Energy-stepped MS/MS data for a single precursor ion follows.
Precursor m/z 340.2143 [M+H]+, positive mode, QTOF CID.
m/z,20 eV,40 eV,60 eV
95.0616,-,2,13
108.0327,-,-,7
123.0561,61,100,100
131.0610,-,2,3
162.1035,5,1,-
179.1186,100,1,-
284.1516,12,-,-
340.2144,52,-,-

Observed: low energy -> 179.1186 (C10H15N2O+) base peak; high energy -> 123.0561 (C6H7N2O+) base peak.
Annotated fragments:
284.1516 C15H18N5O+, 179.1186 C10H15N2O+, 123.0561 C6H7N2O+, 95.0616 C5H7N2+
Q: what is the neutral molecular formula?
C19H25N5O
Please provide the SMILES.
CCc1c(C(=O)N(C)Cc2nc3ccccc3[nH]2)cnn1C(C)(C)C
